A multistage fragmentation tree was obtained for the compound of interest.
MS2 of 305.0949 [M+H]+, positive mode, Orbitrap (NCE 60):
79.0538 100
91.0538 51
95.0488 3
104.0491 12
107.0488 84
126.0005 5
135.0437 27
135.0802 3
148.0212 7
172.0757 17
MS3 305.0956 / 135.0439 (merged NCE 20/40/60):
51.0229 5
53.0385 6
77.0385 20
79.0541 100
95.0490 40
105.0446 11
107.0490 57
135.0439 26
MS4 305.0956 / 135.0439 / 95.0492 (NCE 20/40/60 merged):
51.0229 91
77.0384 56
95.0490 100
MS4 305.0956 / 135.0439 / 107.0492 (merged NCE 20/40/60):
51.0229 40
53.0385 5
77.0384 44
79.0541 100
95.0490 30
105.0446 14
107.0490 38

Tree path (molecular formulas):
C15H17N2O3S+, minus C7H10N2OS gives C8H7O2+, minus C2O gives C6H7O+
C15H17N2O3S+, minus C7H10N2OS gives C8H7O2+, minus CO gives C7H7O+
Formula	C15H16N2O3S
Smiles	CCOC(=O)C(Sc1nc(=O)cc(C)[nH]1)c1ccccc1
Name	ETHYL 2-[(4-HYDROXY-6-METHYLPYRIMIDIN-2-YL)SULFANYL]-2-PHENYLACETATE
